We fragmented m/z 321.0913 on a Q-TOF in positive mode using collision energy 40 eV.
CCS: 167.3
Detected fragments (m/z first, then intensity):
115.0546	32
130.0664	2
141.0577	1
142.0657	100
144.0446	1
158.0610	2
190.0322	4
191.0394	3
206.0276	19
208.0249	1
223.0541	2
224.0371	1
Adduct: [M+H]+
Precursor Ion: C15H17N2O4S+
Formula: C15H16N2O4S
Rdbe: 9
Groups: carboxylic acid; sulfonamide; benzene ring; pyridine
Smiles: Cc1ccc2cccc(S(=O)(=O)NC3CC(C(=O)O)C3)c2n1
